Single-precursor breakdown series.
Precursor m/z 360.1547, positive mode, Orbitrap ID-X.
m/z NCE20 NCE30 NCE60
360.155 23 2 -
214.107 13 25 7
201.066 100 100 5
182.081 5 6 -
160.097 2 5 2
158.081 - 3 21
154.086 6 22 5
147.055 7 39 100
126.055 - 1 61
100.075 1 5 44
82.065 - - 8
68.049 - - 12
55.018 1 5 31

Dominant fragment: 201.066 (C11H9N2O2+) at low energy, 147.055 (C8H7N2O+) at high energy.
Question: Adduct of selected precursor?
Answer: [M+H]+
Question: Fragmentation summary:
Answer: 214.107 C10H16NO4+, 201.066 C11H9N2O2+, 158.081 C7H12NO3+, 154.086 C8H12NO2+, 147.055 C8H7N2O+, 126.055 C6H8NO2+, 100.075 C5H10NO+, 68.049 C4H6N+
Question: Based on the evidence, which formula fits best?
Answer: C18H21N3O5
Question: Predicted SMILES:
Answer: COC(=O)C1CC(OC)CN1C(=O)CCn1cnc2ccccc2c1=O
